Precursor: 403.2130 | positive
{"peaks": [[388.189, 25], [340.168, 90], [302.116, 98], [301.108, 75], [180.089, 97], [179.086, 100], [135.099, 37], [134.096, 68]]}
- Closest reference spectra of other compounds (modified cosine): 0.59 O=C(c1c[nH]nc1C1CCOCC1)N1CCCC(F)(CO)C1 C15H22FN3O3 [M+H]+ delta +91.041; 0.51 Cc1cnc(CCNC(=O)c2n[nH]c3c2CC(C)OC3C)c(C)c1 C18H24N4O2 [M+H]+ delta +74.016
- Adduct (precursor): [M+H]+
- Determine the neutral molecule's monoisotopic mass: 402.2042
- Formula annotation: C23H30O6
- What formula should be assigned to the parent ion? C23H31O6+
- Chemical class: Hydrolyzable tannins
- SMILES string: COc1cc2c(c(O)c1OC)-c1c(cc(OC)c(OC)c1OC)CC(C)C(C)C2
- Identity: Schisanhenol
- Which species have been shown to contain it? Schisandra chinensis, Schisandra sphenanthera, Schisandra rubriflora, Schisandra arisanensis, among others
- MS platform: Orbitrap ID-X
- Energy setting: NCE 30
